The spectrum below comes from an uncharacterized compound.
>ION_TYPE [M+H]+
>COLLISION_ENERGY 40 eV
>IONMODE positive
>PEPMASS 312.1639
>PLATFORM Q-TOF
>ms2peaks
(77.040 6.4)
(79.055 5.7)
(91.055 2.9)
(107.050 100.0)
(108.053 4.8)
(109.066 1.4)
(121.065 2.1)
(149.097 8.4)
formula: C16H25NO3S
smiles: CCN(Cc1ccccc1OC(C)C)C1CCS(=O)(=O)C1
